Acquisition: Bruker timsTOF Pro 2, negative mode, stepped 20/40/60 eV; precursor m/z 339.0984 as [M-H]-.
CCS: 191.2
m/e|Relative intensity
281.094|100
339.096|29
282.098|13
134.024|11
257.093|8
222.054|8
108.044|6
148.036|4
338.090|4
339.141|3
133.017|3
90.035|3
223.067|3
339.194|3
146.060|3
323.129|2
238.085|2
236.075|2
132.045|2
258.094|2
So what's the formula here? C18H16N2O5
Resolved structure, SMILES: O=C(O)COc1cccc(NC(=O)CN2Cc3ccccc3C2=O)c1
